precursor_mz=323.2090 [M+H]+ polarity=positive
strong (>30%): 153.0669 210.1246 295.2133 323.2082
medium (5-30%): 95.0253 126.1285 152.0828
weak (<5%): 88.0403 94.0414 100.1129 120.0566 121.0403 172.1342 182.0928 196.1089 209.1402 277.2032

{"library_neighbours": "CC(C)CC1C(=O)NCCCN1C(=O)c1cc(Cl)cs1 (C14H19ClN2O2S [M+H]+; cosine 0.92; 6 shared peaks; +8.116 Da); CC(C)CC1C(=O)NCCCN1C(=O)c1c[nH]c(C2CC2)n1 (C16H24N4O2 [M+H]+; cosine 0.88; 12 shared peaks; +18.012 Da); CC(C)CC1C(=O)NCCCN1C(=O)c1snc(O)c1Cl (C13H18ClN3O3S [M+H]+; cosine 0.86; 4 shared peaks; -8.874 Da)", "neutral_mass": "322.2005", "formula": "C16H26N4O3", "fragments": "295.2133 C15H27N4O2+, 210.1246 C10H16N3O2+, 196.1089 C9H14N3O2+, 182.0928 C8H12N3O2+, 153.0669 C7H9N2O2+, 152.0828 C7H10N3O+, 126.1285 C8H16N+, 95.0253 C4H3N2O+", "smiles": "COCCn1ccc(C(=O)N2CCCNC(=O)C2CC(C)C)n1", "instrument": "Bruker timsTOF Pro 2", "collision_energy": "stepped 20/40/60 eV"}
